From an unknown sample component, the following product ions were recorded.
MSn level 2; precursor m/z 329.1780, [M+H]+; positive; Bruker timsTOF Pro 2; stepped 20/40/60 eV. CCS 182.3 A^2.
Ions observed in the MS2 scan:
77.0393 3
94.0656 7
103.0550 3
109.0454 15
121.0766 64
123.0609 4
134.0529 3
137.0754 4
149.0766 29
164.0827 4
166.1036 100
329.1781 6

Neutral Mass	328.1699
Precursor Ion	C18H22FN4O+
Formula	C18H21FN4O
Smiles	CC1c2ccc(F)cc2CCN1C(=O)NC1CCc2cn[nH]c2C1
